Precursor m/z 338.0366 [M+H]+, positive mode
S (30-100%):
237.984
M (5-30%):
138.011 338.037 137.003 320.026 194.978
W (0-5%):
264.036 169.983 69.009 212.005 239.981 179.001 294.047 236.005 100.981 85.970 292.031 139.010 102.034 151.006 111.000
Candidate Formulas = C8H11ClF3N3O6 (+1.4 ppm), C14H12ClN3O3S (+1.6 ppm), C12H14ClF2N3S2 (+2.2 ppm); 106 CHNOPSFCl formulas within 10 ppm
Formula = C14H12ClN3O3S
Precursor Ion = C14H13ClN3O3S+
Rdbe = 10
Groups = carboxylic acid, amide, benzene ring, aryl chloride
Smiles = OC(=O)C1(C(=O)Nc2nnc(-c3ccccc3Cl)s2)CCC1
Instrument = Bruker timsTOF Pro 2
Collision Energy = 20/40/60 eV combined
Ccs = 174.9
